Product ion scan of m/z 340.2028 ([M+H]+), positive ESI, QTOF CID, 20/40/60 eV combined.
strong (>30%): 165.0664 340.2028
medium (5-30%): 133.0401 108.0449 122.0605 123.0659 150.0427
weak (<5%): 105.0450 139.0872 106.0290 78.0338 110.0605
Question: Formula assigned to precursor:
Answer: C20H26N3O2+
Question: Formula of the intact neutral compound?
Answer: C20H25N3O2
Question: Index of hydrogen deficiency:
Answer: 10
Question: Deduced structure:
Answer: COc1ccc(CNC(=O)NC2CCC(c3ccccc3)CC2)cn1
